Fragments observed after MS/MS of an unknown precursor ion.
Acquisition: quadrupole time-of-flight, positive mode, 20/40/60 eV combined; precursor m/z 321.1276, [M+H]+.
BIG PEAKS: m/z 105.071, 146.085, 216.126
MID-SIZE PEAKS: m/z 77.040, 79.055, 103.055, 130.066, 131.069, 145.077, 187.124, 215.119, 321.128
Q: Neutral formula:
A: C16H20N2O3S
Q: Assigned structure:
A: Cc1ccccc1Cc1noc(C(C)(C)S(=O)(=O)C2CC2)n1
